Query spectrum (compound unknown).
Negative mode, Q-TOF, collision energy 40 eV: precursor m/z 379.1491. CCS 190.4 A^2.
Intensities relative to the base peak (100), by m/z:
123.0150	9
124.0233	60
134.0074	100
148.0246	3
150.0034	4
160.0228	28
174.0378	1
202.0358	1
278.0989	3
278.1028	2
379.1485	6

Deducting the [M-H]- adduct from the precursor gives 379.1491 + 1.0073 = 380.1564 Da.
formula_candidates=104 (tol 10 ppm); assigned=C22H24N2O2S; error=+1.4 ppm; rdbe=12
Given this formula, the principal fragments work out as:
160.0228 C9H6NS-, loss of C13H17NO2
150.0034 C7H4NOS-, loss of C15H19NO
134.0074 C7H4NS-, loss of C15H19NO2
124.0233 C6H6NS-, loss of C16H17NO2
123.0150 C6H5NS-, loss of C16H18NO2
In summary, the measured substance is Cc1ccc(CN(C(=O)CC2Sc3ccccc3NC2=O)C2CC2)cc1C, of composition C22H24N2O2S.
Configuration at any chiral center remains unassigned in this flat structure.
